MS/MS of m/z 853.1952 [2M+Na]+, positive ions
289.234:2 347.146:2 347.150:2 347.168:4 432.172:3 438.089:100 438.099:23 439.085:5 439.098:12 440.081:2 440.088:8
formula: C20H21N3O3S2
instrument: Bruker timsTOF Pro 2
collision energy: 20 eV
ccs: 276.1
